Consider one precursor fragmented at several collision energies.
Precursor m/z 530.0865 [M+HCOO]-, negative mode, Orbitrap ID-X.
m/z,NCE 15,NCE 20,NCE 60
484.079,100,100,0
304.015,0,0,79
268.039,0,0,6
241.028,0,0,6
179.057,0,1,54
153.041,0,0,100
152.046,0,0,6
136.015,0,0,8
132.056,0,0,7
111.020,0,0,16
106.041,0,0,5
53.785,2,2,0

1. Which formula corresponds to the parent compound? C20H17Cl2N9O2
2. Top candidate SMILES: c1cc([N+](=O)[O-])c(N)nc1NCCNc1ncc(-n2ccnc2)c(-c2ccc(Cl)cc2Cl)n1
